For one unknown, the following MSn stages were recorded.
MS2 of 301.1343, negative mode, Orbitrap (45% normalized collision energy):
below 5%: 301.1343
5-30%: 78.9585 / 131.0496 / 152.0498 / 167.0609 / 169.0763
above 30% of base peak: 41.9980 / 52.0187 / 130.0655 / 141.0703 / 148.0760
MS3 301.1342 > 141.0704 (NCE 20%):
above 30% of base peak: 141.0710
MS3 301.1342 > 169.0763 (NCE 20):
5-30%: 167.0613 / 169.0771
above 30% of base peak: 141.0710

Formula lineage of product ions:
C20H17N2O- -(C9H8O)-> C11H9N2-
Q: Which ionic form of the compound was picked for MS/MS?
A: [M-H]-
Q: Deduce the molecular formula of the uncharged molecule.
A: C20H18N2O
Q: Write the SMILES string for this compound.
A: O=C(CCc1ccccc1)NN=Cc1cccc2ccccc12
Q: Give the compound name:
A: N'-(1-naphthylmethylene)-3-phenylpropanohydrazide
